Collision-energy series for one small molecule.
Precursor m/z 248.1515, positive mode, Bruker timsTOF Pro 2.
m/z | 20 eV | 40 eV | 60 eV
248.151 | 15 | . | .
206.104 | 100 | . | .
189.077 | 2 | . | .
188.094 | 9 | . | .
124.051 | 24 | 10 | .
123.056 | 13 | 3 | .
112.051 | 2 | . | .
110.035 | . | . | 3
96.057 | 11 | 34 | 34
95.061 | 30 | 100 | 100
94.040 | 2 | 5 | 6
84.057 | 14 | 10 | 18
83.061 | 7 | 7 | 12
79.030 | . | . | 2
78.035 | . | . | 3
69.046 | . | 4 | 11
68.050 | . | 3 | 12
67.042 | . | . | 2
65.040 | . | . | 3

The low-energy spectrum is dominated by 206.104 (C9H12N5O+), the high-energy spectrum by 95.061 (C5H7N2+).
Ionization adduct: [M+H]+
Determine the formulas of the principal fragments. 206.104 C9H12N5O+; 124.051 C5H6N3O+; 123.056 C6H7N2O+; 96.057 C4H6N3+; 95.061 C5H7N2+; 84.057 C3H6N3+; 83.061 C4H7N2+; 69.046 C3H5N2+
State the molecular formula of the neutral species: C12H17N5O
2D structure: Cc1cnn(CC(=O)Nc2ccnn2C(C)C)c1
